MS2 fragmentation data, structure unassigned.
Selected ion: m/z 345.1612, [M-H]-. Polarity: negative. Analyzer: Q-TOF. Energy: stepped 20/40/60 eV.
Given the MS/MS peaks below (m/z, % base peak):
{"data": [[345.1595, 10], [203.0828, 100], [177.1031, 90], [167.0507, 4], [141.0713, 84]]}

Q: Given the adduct [M-H]-, what is the neutral mass? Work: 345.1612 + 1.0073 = 346.1685 Da.
Formula: C22H22N2O2, +1.0 ppm, RDBE 13 (one of 55 candidates at 10 ppm).
Can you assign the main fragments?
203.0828 C11H11N2O2-, loss of C11H10
177.1031 C10H13N2O-, loss of C12H8O
167.0507 C12H7O-, loss of C10H14N2O
141.0713 C11H9-, loss of C11H12N2O2
Interpreted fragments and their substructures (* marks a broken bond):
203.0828 *C(=O)NC(C)C(=O)NCc1ccccc1
177.1031 *NC(C)C(=O)NCc1ccccc1
167.0507 *C(=O)Cc1cccc2ccccc12
141.0713 *Cc1cccc2ccccc12
The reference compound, CC(NC(=O)Cc1cccc2ccccc12)C(=O)NCc1ccccc1, has the formula C22H22N2O2.
